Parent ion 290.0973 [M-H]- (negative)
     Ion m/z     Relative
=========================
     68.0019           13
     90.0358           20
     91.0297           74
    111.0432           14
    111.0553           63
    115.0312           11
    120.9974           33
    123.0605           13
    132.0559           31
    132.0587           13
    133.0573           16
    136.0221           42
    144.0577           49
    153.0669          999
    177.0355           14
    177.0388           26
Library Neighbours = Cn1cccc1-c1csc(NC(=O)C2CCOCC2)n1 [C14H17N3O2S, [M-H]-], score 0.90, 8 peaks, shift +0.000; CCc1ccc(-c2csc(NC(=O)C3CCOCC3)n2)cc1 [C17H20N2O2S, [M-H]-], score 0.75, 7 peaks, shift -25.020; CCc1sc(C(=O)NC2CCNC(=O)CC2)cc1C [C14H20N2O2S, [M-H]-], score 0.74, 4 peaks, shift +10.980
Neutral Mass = 291.1041
Formula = C14H17N3O2S
Smiles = c1(-c2cccn2C)csc(NC(=O)CC2CCCO2)n1
Instrument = Bruker timsTOF Pro 2
Collision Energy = 60 eV
Ccs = 173.8
